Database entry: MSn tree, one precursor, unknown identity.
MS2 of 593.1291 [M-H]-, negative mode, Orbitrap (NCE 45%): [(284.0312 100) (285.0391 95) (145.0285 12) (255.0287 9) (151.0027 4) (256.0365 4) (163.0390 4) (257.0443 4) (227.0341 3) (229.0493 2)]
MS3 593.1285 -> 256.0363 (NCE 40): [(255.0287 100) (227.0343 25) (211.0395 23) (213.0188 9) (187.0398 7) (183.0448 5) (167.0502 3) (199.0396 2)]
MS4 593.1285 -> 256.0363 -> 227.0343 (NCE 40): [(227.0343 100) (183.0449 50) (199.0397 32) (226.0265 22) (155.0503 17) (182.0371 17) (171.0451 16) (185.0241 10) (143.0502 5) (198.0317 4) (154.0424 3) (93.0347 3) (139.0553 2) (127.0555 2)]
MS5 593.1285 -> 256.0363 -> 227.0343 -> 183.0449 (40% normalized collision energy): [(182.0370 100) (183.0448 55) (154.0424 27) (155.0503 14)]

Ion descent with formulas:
C30H25O13- -(C16H17O8)-> C14H8O5- -(CHO)-> C13H7O4- -(CO2)-> C12H7O2-
- Write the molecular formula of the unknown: C30H26O13
- How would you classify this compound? Flavonoids / Flavonoid glycosides
- Assigned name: Tiliroside
- Tentative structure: O=C(C=Cc1ccc(O)cc1)OCC1OC(Oc2c(-c3ccc(O)cc3)oc3cc(O)cc(O)c3c2=O)C(O)C(O)C1O
- What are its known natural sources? Quercus ilex, Phlomoides spectabilis, Pteridium aquilinum and others
